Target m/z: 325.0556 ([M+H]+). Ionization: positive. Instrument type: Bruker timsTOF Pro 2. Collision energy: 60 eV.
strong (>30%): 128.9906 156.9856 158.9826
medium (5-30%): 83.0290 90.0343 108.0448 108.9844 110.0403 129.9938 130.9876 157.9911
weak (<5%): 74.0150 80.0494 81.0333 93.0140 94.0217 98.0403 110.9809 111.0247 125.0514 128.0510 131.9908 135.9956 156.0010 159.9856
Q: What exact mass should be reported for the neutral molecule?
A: 324.0477
Q: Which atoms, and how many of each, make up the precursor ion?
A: C15H12ClF2N2O2+
Q: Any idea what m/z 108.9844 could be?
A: C6H2Cl+
Q: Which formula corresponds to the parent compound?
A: C15H11ClF2N2O2
Q: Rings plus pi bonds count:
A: 10
Q: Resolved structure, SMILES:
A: CC(=O)Nc1cc(NC(=O)c2cc(Cl)ccc2F)ccc1F
Q: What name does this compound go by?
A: 5-chloro-N-(3-acetamido-4-fluorophenyl)-2-fluorobenzamide
